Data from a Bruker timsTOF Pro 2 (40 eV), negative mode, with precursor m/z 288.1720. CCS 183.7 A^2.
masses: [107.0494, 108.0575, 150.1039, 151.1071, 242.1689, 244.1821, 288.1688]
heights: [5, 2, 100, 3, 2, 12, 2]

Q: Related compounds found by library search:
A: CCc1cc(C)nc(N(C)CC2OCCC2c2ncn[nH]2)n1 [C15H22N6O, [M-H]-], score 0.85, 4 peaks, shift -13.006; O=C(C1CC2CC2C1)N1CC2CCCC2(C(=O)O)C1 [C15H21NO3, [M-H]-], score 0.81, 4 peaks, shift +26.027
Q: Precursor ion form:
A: [M-H]-
Q: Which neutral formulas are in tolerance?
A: C16H23N3O2 (+0.9 ppm), C13H24FN3O3 (-3.1 ppm), C11H24ClN7 (+3.8 ppm), C15H28ClNO2 (-5.5 ppm); 9 CHNOPSFCl formulas within 10 ppm
Q: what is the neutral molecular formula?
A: C16H23N3O2
Q: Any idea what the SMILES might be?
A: CCCCc1cc(N2CC(C(=O)O)C(C3CC3)C2)ncn1
Q: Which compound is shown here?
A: rac-(3R,4R)-1-(6-butylpyrimidin-4-yl)-4-cyclopropylpyrrolidine-3-carboxylic acid
